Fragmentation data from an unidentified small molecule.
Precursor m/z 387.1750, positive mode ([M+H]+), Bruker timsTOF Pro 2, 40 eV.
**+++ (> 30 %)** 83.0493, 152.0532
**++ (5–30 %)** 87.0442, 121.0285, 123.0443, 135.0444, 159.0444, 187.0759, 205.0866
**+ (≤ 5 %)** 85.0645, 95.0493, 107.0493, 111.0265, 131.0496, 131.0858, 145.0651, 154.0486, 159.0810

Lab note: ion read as [M+H]+, so M = 387.1750 - 1.0073 = 386.1677 Da.
Mass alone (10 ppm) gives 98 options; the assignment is C21H26N2O3S, error +3.4 ppm, RDBE 10.
Breaking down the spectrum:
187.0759 C12H11O2+, loss of C9H16N2OS
152.0532 C8H10NS+, loss of C13H17NO3
123.0443 C7H7O2+, loss of C14H20N2OS
87.0442 C4H7O2+, loss of C17H20N2OS
83.0493 C5H7O+, loss of C16H20N2O2S
Substructures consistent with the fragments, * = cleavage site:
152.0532 *Cc1nc2c(s1)CCCC2
123.0443 *Oc1ccccc1C(*)=O
83.0493 *CC1CCCO1
Answer: C21H26N2O3S, CN(Cc1nc2c(s1)CCCC2)C(=O)c1ccccc1OCC1CCCO1
